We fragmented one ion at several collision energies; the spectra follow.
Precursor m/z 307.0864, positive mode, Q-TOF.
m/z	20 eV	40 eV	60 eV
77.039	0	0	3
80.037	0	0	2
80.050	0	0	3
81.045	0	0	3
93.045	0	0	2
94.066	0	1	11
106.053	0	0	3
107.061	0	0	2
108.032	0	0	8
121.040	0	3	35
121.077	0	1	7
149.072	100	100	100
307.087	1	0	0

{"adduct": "[M+H]+", "fragments": "149.072 C8H9N2O+, 121.040 C6H5N2O+", "formula": "C13H14N4O3S", "smiles": "O=C(O)c1csc(CNC(=O)c2cnn3c2CCCC3)n1", "name": "2-[({4H,5H,6H,7H-pyrazolo[1,5-a]pyridin-3-yl}formamido)methyl]-1,3-thiazole-4-carboxylic acid"}
